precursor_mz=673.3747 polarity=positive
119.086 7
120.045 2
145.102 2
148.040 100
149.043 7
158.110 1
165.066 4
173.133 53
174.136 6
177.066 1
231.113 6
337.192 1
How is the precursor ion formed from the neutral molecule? [2M+H]+. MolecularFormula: C21H24N2O2. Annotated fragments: 231.113 C13H15N2O2+; 173.133 C13H17+; 165.066 C8H9N2O2+; 148.040 C8H6NO2+; 119.086 C9H11+. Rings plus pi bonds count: 11. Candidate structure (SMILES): Cc1cccc(C2CCCCN2C(=O)c2cccc(C(N)=O)c2)c1C. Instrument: Bruker timsTOF Pro 2. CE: 60 eV. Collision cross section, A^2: 252.4.
